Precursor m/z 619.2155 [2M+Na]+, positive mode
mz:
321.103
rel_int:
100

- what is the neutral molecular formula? C14H16F2N2O3
- Which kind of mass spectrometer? Bruker timsTOF Pro 2
- Energy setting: 40 eV
- Collision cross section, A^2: 243.2
